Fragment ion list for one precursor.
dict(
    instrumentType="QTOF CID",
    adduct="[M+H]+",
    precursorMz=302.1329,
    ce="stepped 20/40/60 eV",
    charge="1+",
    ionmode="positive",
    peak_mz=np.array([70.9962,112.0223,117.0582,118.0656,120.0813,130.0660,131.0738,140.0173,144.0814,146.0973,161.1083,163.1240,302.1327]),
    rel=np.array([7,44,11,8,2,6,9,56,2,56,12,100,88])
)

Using [M+H]+, the arithmetic 302.1329 - 1.0073 gives 301.1256 Da for M.
For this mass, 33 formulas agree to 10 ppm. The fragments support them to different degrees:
C13H20FN3O2S -1.3 ppm, 100%
C16H19N3OS +2.5 ppm, 100%
C13H17F2N3O3 +6.1 ppm, 100%
C9H16FN9S +7.6 ppm, 100%
Coverage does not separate C16H19N3OS from C13H17F2N3O3; the formula is C16H19N3OS (+2.5 ppm, RDBE 9).
Major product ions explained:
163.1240 C10H15N2+, loss of C6H5NOS
161.1083 C10H13N2+, loss of C6H7NOS
146.0973 C10H12N+, loss of C6H8N2OS
140.0173 C6H6NOS+, loss of C10H14N2
112.0223 C5H6NS+, loss of C11H14N2O
For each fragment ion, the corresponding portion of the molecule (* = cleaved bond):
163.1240 *N1CCC(c2ccccn2)CC1
161.1083 *N1CCC(c2ccccn2)CC1
146.0973 *CCC(CC*)c1ccccn1
140.0173 *C(=O)Cc1csc(C)n1
Conclusion: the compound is Cc1nc(CC(=O)N2CCC(c3ccccn3)CC2)cs1, formula C16H19N3OS.
